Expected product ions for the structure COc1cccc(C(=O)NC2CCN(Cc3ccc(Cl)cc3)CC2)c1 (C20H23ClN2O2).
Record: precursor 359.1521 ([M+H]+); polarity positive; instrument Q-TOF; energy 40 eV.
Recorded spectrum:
major | 125.0157 [C7H6Cl+] / 135.0446 [C8H7O2+]
moderate | 107.0493 [C7H7O+] / 208.0894 [C12H15ClN+]
minor | 77.0386 [C6H5+] / 82.0650 [C5H8N+]
CCS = 189.8
